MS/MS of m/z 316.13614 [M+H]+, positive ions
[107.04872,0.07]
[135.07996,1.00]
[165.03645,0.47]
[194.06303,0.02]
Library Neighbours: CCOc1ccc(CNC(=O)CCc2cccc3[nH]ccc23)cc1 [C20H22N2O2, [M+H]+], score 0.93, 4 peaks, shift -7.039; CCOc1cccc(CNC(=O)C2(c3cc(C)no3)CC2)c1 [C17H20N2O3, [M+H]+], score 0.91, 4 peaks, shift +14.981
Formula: C18H21NO2S
Precursor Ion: C18H22NO2S+
Fragments: 165.03645 C9H9OS+, 135.07996 C9H11O+, 107.04872 C7H7O+
Smiles: c1cc(OCC)ccc1CNC(=O)c1cc2c(s1)CCCC2
Instrument: Orbitrap ID-X
Collision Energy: 20% (normalized)
